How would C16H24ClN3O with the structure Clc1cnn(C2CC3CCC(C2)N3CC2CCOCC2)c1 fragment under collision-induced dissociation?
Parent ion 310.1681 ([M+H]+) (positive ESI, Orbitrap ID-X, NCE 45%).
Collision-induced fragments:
peak_mz               Relative intensity
69.069                0.08
83.060                0.11
97.064                0.16
99.080                0.46
135.080               0.45
201.102               0.08
208.170               1.00
310.167               0.20
